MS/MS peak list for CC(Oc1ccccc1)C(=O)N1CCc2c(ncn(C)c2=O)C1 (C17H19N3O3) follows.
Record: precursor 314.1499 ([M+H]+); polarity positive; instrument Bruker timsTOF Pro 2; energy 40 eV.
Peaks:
77.0388:11[C6H5+] 91.0543:3[C7H7+] 92.0503:3[C6H6N+] 93.0699:8[C7H9+] 95.0604:2[C5H7N2+] 107.0608:15[C6H7N2+] 121.0654:17[C8H9O+] 123.0559:6[C6H7N2O+] 136.0626:3[C7H8N2O+] 137.0714:16[C7H9N2O+] 148.0640:5[C8H8N2O+] 149.0714:9[C8H9N2O+] 150.0675:7[C7H8N3O+] 162.0656:3[C8H8N3O+] 164.0827:100[C8H10N3O+] 166.0981:12[C8H12N3O+] 192.0771:5[C9H10N3O2+] 192.1138:14[C10H14N3O+] 220.1082:2[C11H14N3O2+] 221.1146:2
